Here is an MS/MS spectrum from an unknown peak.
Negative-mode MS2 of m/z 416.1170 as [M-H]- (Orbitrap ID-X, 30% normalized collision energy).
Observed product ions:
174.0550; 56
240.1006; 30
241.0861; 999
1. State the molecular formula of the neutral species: C21H23NO6S
2. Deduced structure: Cc1coc2c1c(C)cc1oc(=O)c(CC(=O)NC3(C)CCS(=O)(=O)C3)c(C)c12
